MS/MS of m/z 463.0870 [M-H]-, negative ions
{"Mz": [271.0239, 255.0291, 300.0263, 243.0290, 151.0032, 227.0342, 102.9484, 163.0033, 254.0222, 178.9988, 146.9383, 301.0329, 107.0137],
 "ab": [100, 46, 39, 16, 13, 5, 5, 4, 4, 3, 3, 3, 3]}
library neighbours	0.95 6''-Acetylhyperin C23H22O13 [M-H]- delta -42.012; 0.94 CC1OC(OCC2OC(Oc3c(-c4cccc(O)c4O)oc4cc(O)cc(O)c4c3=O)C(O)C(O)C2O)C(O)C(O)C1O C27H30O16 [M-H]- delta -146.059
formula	C21H20O12
fragments	300.0263 C15H8O7-, 271.0239 C14H7O6-, 255.0291 C14H7O5-
diagnostic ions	151.0032 = flavonoid A-ring RDA ion (1,3A-)
class	Flavonoid glycosides
np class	Shikimates and Phenylpropanoids > Flavonoids
smiles	O=c1c(OC2OC(CO)C(O)C(O)C2O)c(-c2ccc(O)c(O)c2)oc2cc(O)cc(O)c12
reported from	Hypericum perforatum, Malus pumila, Malus domestica and others
instrument	Orbitrap ID-X
collision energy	NCE 60%
